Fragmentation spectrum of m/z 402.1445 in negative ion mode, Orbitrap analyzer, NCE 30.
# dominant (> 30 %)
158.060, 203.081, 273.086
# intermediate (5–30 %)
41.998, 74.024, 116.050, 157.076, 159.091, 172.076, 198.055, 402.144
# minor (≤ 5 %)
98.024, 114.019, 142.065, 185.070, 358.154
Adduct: [M-H]-
Formula: C23H21N3O4
Diagnostic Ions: 74.024 = glycinate, 41.998 = cyanate
Rdbe: 15
Groups: carboxylic acid; amide; benzene ring; pyridine; indole
Smiles: Cc1cc(=O)n(CC(=O)NC(Cc2c[nH]c3ccccc23)C(=O)O)c2ccccc12
